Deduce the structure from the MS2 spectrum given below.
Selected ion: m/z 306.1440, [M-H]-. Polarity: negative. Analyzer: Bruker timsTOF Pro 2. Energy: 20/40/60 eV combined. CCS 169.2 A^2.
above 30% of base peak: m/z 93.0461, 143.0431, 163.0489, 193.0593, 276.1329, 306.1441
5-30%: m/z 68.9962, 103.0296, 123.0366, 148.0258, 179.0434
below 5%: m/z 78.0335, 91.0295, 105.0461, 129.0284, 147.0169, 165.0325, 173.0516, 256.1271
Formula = C13H20F3N3O2
Rdbe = 4
Groups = amide, alcohol, pyrazole, trifluoromethyl
Smiles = CCC(C)(C)NC(=O)Cn1cc(CCO)c(C(F)(F)F)n1
Name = 2-[4-(2-hydroxyethyl)-3-(trifluoromethyl)-1H-pyrazol-1-yl]-N-(2-methylbutan-2-yl)acetamide
